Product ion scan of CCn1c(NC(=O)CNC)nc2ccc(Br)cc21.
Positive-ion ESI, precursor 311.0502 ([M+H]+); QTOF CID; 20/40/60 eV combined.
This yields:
[133.065,24] [146.072,4] [161.096,4] [210.975,8] [211.983,18] [240.014,100] [280.009,3] [311.051,30]
